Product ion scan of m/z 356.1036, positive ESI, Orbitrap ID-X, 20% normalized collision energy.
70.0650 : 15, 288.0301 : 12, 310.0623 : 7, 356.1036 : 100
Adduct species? [M+H]+. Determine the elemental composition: C16H16F3N3OS. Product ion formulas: 310.0623 C14H11F3N3S+; 288.0301 C15H8F2NOS+; 70.0650 C4H8N+. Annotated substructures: amide, primary amine, benzene ring, pyrrolidine, thiazole, trifluoromethyl. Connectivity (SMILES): Cc1sc(-c2ccc(C(F)(F)F)cc2)nc1C(=O)N1CCC(N)C1.
